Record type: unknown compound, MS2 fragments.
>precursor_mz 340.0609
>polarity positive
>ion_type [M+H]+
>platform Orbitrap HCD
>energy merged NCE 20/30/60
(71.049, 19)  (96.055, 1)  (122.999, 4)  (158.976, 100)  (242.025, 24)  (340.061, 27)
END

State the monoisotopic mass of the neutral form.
339.0541
Precursor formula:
C15H16Cl2N3O2+
Peak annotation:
242.025 C10H10Cl2N3+, 158.976 C7H5Cl2+, 71.049 C4H7O+
Assign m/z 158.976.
C7H5Cl2+
For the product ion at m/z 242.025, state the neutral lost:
C5H6O2
What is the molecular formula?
C15H15Cl2N3O2
Degrees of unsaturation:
9
Functional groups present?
amide, benzene ring, pyrazole, aryl chloride
Annotation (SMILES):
c1nn(Cc2ccc(Cl)c(Cl)c2)cc1NC(=O)C1CCCO1
